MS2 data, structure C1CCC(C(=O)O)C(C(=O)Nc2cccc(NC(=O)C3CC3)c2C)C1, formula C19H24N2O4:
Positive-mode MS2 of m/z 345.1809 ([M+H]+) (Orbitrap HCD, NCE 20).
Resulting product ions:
dominant (> 30 %): m/z 191.118 327.171
intermediate (5–30 %): m/z 299.176
minor (≤ 5 %): m/z 123.092 155.070
